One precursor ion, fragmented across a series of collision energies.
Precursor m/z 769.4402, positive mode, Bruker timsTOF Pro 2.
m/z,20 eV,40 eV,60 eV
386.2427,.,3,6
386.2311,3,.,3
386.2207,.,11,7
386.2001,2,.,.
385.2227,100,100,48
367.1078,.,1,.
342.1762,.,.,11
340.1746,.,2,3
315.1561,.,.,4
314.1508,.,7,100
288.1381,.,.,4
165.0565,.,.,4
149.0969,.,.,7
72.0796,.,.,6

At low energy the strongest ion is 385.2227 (C21H29N4O3+), but at high energy 314.1508 (C17H20N3O3+) outgrows it.
Question: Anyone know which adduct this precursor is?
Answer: [2M+H]+
Question: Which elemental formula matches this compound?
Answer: C21H28N4O3
Question: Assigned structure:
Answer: CCN1CCN(c2cc(CNC(=O)c3ccc(OC)cc3OC)ccn2)CC1
Question: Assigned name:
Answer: N-{[2-(4-ethylpiperazin-1-yl)pyridin-4-yl]methyl}-2,4-dimethoxybenzamide
